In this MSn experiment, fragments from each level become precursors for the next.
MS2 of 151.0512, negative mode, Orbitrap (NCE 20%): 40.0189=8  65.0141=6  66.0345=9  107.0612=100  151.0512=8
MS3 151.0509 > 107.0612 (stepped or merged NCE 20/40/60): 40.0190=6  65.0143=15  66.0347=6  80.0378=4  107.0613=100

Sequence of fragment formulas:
C7H7N2O2- -(CO2)-> C6H7N2-
Adduct: [M-H]-
Formula: C7H8N2O2
Smiles: O=C(O)c1cc(C2CC2)[nH]n1
